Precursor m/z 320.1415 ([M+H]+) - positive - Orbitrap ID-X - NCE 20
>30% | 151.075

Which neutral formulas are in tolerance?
C9H24ClFN5O2P (+0.6 ppm), C16H21N3O2S (-3.8 ppm), C12H17N9S (+4.6 ppm); 20 CHNOPSFCl formulas within 5 ppm
Best-fit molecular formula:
C16H21N3O2S
Main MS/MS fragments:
151.075 C9H11O2+
The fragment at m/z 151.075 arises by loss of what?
C7H11N3S
Inferred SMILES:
COc1ccc(CNCCCSc2ncccn2)c(OC)c1
